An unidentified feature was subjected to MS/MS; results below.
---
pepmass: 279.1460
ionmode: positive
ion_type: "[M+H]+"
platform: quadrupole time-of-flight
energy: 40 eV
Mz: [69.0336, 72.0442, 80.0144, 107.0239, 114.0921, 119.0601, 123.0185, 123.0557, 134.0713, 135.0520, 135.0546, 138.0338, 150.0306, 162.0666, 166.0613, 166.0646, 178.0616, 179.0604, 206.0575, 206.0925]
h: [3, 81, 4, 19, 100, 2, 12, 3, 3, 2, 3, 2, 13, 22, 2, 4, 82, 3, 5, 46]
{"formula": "C13H18N4O3", "smiles": "CCn1cc(C#N)c(=O)n(CCCC(=O)N(C)C)c1=O", "name": "4-(5-cyano-3-ethyl-2,6-dioxo-1,2,3,6-tetrahydropyrimidin-1-yl)-N,N-dimethylbutanamide"}
